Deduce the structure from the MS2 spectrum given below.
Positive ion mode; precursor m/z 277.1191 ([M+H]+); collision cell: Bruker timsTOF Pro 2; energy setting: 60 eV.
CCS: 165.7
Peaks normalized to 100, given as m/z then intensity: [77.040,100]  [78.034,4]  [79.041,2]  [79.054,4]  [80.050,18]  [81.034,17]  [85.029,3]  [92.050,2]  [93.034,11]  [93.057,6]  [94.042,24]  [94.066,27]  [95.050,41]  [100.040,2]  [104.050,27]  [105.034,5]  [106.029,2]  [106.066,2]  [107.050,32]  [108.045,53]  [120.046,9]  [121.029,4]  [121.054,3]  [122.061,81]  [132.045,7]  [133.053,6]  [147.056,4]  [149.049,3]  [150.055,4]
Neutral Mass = 276.1110
Fragments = 122.061 C7H8NO+; 108.045 C6H6NO+; 107.050 C7H7O+; 95.050 C6H7O+; 77.040 C6H5+
Diagnostic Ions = 77.040 = phenyl
Formula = C14H16N2O4
Rdbe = 8
Smiles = c1(C)cc(OCC(=O)Nc2ccc(OCC)cc2)no1
